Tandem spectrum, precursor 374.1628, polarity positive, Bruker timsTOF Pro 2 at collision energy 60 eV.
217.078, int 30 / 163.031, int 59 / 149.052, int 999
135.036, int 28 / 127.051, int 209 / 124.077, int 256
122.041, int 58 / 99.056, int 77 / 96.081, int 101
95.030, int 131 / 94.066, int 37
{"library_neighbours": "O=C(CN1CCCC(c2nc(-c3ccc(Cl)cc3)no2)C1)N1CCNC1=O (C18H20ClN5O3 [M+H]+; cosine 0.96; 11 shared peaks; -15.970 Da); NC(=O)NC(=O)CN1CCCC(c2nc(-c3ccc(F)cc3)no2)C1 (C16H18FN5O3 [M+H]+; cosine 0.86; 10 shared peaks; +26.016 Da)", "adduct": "[M+H]+", "neutral_mass": "373.1550", "formula": "C18H20FN5O3", "smiles": "O=C(CN1CCCC(c2nc(-c3ccc(F)cc3)no2)C1)N1CCNC1=O", "name": "1-(2-{3-[3-(4-fluorophenyl)-1,2,4-oxadiazol-5-yl]piperidin-1-yl}acetyl)imidazolidin-2-one"}
